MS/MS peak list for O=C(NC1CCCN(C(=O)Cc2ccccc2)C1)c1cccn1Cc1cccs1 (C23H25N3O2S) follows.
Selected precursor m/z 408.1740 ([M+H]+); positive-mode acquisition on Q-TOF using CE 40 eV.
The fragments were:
84.081 [6] (C5H10N+);
91.055 [4] (C7H7+);
97.011 [100] (C5H5S+);
99.007 [5];
127.087 [16] (C6H11N2O+);
190.033 [19] (C10H8NOS+)
